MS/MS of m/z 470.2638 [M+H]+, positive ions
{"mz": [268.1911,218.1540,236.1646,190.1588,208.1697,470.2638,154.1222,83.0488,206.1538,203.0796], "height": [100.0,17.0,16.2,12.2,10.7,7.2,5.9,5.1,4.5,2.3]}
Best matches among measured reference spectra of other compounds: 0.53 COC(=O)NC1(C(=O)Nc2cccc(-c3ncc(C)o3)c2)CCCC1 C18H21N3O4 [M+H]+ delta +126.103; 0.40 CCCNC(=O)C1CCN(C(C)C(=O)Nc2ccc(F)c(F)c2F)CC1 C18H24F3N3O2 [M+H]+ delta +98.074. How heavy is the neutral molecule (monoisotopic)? 469.2552. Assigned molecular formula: C24H34F3N3O3. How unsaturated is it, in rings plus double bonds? 8. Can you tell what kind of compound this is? Organic acids and derivatives > Carboxylic acids and derivatives > Amino acids, peptides, and analogues. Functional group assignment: amide, methoxy, secondary amine, pyridine, trifluoromethyl. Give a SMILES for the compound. COC1COCCC1NC1CCC(C(=O)N2CCc3ncc(C(F)(F)F)cc3C2)(C(C)C)C1. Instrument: Orbitrap ID-X. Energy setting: NCE 30.
